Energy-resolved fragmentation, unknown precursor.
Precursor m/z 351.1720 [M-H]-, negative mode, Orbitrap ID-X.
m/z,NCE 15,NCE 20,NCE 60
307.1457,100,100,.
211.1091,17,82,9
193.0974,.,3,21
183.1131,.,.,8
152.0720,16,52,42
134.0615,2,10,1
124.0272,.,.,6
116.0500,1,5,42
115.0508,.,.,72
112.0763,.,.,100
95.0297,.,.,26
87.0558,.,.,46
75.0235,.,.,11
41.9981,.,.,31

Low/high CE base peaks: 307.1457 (C16H20FN2O3-) / 112.0763 (C6H10NO-).
Which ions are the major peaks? 307.1457 C16H20FN2O3-, 211.1091 C10H15N2O3-, 193.0974 C10H13N2O2-, 152.0720 C8H10NO2-, 134.0615 C8H8NO-, 116.0500 C8H6N-, 115.0508 C4H7N2O2-, 112.0763 C6H10NO-
Neutral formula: C18H25FN2O4
Resolved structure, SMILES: CC(O)C(NC(=O)C1CCCC1)C(=O)NCC(O)c1ccccc1F
